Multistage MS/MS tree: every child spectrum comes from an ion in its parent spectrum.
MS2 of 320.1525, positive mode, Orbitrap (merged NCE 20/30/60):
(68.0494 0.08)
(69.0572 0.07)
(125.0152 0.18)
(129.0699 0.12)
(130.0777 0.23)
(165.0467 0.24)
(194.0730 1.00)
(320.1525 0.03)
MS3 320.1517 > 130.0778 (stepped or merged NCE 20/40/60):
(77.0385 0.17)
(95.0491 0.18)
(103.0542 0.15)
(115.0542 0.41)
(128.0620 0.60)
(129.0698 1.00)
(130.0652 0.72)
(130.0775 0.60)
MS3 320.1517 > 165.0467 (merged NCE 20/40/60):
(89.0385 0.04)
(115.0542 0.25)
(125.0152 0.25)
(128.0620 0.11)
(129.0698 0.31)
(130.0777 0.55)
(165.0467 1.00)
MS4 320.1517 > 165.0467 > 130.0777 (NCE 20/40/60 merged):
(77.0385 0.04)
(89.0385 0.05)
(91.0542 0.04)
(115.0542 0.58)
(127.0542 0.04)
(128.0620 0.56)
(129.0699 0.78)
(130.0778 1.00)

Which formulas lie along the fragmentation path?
C17H23ClN3O+ -(C7H13ClN3O)-> C10H10+
C17H23ClN3O+ -(C7H13N3O)-> C10H10Cl+ -(Cl)-> C10H10+
{"adduct": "[M+H]+", "formula": "C17H22ClN3O", "smiles": "CC(C)(C)c1nnc(CN2CCCC2c2ccccc2Cl)o1"}
